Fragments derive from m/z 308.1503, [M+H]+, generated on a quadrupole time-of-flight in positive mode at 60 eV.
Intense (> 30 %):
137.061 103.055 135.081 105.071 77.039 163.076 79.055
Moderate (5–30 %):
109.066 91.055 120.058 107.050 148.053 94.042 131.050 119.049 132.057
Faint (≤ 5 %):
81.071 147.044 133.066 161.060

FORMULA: C16H21NO5
SMILES: c1cc(OC)cc2c1CC(C(=O)NC(C)CC(=O)OC)CO2
